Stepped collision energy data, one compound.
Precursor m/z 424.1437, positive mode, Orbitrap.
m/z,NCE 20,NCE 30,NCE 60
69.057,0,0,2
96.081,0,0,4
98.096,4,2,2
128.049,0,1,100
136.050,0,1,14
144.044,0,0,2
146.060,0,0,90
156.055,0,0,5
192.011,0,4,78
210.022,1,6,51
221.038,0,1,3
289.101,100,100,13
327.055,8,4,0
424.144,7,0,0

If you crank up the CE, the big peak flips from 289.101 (C15H17N2O2S+) to 128.049 (C9H6N+).
What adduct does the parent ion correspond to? [M+H]+. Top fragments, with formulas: 289.101 C15H17N2O2S+; 192.011 C9H6NO2S+; 136.050 C6H6N3O+; 128.049 C9H6N+. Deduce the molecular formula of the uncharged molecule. C21H21N5O3S. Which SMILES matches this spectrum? N1(S(=O)(=O)c2cccc3cccnc23)CCC(COc2ccc3nccn3n2)CC1.
